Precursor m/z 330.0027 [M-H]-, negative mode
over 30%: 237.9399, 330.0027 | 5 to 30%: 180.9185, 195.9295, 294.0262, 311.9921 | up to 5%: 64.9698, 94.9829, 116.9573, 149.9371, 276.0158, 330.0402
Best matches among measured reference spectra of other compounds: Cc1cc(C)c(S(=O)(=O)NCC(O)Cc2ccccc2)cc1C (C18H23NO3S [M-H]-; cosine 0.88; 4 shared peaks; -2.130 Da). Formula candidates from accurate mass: C9H10ClF3N3O3P (-0.2 ppm), C13H14ClNO3S2 (-1.2 ppm), C11H14Cl2F2NO2P (-2.3 ppm), C12H6FN7S2 (-3.1 ppm), C10H6FN3O9 (+3.5 ppm); 47 CHNOPSFCl formulas within 5 ppm. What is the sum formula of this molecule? C13H14ClNO3S2. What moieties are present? alcohol, sulfonamide, benzene ring, thiophene, aryl chloride. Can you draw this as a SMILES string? O=S(=O)(NCC(O)Cc1ccccc1)c1ccc(Cl)s1. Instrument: Orbitrap ID-X. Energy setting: NCE 20.
